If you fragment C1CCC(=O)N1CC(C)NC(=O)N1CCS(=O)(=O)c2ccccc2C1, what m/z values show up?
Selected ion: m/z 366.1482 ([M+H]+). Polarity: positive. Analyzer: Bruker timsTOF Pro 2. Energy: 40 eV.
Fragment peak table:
m/e: 98.097 125.108 126.092 169.032 169.098 198.059
height: 4 2 100 4 32 44
annotation: [C6H12N+] [C7H13N2+] [C7H12NO+] [C8H9O2S+] [C8H13N2O2+] [C9H12NO2S+]
CCS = 177.2
